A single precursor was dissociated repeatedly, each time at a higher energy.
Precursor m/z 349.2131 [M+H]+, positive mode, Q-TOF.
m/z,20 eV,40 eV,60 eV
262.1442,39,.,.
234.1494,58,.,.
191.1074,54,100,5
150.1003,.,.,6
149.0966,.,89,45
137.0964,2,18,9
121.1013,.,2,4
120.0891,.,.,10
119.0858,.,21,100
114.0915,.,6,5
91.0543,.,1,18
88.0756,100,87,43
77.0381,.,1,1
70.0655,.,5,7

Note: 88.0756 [C4H10NO+] is the top peak at low CE, replaced by 119.0858 [C9H11+] once the energy is high.
{"fragments": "262.1442 C15H20NO3+, 234.1494 C14H20NO2+, 191.1074 C12H15O2+, 149.0966 C10H13O+, 137.0964 C9H13O+, 119.0858 C9H11+, 91.0543 C7H7+, 88.0756 C4H10NO+", "formula": "C19H28N2O4", "smiles": "Cc1cc(C)c(C)c(OCCC(=O)NC(C)C(=O)N2CCOCC2)c1"}
